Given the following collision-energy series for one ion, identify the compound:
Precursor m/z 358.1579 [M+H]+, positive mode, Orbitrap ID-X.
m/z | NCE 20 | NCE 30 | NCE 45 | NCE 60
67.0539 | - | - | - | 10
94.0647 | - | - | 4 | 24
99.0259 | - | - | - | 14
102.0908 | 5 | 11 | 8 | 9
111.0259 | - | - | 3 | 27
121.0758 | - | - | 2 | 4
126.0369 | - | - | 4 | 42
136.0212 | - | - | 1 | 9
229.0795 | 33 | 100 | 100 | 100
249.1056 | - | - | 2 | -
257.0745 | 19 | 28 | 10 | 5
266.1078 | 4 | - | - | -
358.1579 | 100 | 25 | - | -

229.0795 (C13H13N2S+) becomes the base peak at high energy, while 358.1579 (C19H24N3O2S+) holds that role at low energy.
Q: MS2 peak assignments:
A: 257.0745 C14H13N2OS+; 229.0795 C13H13N2S+; 126.0369 C6H8NS+; 102.0908 C5H12NO+; 94.0647 C6H8N+
Q: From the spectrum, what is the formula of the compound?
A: C19H23N3O2S
Q: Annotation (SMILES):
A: C1C(C)OCCN1C(=O)C1CCCc2sc(Nc3ccccc3)nc21
